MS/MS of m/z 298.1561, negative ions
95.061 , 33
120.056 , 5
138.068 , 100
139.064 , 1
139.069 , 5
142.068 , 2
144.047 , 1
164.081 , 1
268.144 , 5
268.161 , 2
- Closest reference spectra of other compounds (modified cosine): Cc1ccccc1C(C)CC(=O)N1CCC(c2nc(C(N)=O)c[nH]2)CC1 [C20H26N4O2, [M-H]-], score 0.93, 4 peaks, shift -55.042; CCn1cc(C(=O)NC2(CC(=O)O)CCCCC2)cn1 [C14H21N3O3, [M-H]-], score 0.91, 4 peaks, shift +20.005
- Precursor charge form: [M-H]-
- Formula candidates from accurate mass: C17H21N3O2 (0.0 ppm), C8H23FN7O2P (-0.4 ppm), C10H21N9S (-2.3 ppm), C10H26N3O5P (+7.9 ppm); 24 CHNOPSFCl formulas within 10 ppm
- Which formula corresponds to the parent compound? C17H21N3O2
- Formula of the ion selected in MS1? C17H20N3O2-
- Moieties: amide; alcohol; benzene ring; pyrrolidine; pyrazole
- What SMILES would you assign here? Cc1[nH]nc(C(=O)N2CCC(CO)(c3ccccc3)C2)c1C
- Instrument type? Bruker timsTOF Pro 2
- CE: 40 eV
- CCS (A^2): 175.7
